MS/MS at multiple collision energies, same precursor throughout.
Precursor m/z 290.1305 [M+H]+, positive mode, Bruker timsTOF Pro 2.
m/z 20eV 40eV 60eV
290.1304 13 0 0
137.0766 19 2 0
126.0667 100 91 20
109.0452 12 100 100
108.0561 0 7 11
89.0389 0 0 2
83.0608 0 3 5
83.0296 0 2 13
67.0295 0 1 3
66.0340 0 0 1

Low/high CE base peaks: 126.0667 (C5H8N3O+) / 109.0452 (C7H6F+).
1. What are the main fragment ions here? 137.0766 C9H10F+; 126.0667 C5H8N3O+; 109.0452 C7H6F+; 108.0561 C5H6N3+
2. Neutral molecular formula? C15H16FN3O2
3. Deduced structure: Cc1cc(NC(=O)C(C)Cc2cccc(F)c2)nc(=O)[nH]1
